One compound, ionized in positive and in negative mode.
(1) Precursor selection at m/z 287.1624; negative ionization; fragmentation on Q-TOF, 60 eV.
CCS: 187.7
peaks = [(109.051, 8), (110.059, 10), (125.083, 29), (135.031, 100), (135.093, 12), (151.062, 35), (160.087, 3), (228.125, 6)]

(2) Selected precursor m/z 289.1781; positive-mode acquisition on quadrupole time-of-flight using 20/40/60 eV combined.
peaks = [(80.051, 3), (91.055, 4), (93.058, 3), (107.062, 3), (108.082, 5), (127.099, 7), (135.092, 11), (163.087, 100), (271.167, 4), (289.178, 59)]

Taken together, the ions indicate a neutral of 288.1697 from 287.1624 as [M-H]-, 288.1708 from 289.1781 as [M+H]+.
{"formula": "C14H20N6O", "fragments": "from the [M-H]- precursor, 151.062 C6H7N4O-, 135.093 C8H11N2-, 135.031 C5H3N4O-, 125.083 C5H9N4-, 109.051 C4H5N4-", "smiles": "CC(C)c1nnc(NC(=O)c2n[nH]c3c2CCCCC3)[nH]1"}
